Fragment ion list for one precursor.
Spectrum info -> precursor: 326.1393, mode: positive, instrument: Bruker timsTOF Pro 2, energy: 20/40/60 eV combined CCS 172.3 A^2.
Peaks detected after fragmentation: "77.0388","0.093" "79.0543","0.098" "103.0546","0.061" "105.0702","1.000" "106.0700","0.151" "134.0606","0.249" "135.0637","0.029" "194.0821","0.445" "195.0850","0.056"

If [M+H]+ is correct, the neutral compound is 326.1393 - 1.0073 = 325.1320 Da.
With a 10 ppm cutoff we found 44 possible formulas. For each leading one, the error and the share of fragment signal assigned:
C12H19N7O2S -0.2 ppm, 92%
C19H19NO4 +1.9 ppm, 89%
C17H21F2NOS +2.6 ppm, 92%
C16H23NO4S -8.5 ppm, 92%
Tie-break: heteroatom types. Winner C19H19NO4 (+1.9 ppm, RDBE 11); runner-up C12H19N7O2S needs more element kinds.
Main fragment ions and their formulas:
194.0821 C10H12NO3+, loss of C9H8O
134.0606 C8H8NO+, loss of C11H12O3
105.0702 C8H9+, loss of C11H11NO4
79.0543 C6H7+, loss of C13H13NO4
77.0388 C6H5+, loss of C13H15NO4; phenyl
Possible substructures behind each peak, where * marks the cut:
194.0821 *N1CC(C(=O)OC)Oc2ccccc21
134.0606 *C1CN(*)c2ccccc2O1
105.0702 *Cc1ccc(C)cc1
Final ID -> COC(=O)C1CN(C(=O)Cc2ccc(C)cc2)c2ccccc2O1 | C19H19NO4
